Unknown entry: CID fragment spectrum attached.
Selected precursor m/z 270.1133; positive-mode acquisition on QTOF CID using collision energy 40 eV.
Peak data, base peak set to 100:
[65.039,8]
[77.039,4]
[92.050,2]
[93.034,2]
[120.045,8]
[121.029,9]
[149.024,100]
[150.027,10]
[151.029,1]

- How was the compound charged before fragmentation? [M+H]+
- Which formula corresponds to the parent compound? C16H15NO3
- Structure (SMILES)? CCN(C(=O)c1cccc2c1OCO2)c1ccccc1
